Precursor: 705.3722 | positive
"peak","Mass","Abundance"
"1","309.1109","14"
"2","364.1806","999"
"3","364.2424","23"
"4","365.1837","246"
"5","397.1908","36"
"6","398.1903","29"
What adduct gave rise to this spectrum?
[2M+Na]+
What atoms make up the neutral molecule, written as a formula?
C20H24FN3O
MS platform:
Bruker timsTOF Pro 2
CE:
20/40/60 eV combined
Collision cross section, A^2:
254.6
